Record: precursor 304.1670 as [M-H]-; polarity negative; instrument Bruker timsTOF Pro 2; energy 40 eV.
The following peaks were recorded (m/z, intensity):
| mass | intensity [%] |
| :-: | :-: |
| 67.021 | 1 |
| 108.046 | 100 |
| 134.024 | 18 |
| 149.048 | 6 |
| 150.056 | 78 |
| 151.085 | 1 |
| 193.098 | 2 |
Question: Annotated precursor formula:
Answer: C16H22N3O3-
Question: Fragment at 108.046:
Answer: C6H6NO-
Question: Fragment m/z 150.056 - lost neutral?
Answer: C8H14N2O
Question: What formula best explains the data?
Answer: C16H23N3O3
Question: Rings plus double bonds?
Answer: 7
Question: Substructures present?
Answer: amide; urea; benzene ring
Question: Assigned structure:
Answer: CC(=O)Nc1cccc(OCCNC(=O)NC2CCCC2)c1
